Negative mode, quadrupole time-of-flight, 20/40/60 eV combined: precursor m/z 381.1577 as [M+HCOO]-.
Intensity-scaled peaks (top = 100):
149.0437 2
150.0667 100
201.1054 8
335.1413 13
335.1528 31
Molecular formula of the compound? C19H20N4O2. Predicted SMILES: Cc1ccc(-c2nc(CCNC(=O)NCc3cccnc3)co2)cc1.
